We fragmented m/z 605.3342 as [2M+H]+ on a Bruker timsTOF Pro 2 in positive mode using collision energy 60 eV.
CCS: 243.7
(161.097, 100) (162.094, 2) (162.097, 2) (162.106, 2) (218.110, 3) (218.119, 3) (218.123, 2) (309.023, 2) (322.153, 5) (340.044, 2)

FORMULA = C17H22N2O3
FRAGMENTS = 218.119 C13H16NO2+; 161.097 C11H13O+
GROUPS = amide, alcohol, benzene ring, alkyne
SMILES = CC(C)(C)c1ccc(C(=O)NCC(=O)NCC#CCO)cc1
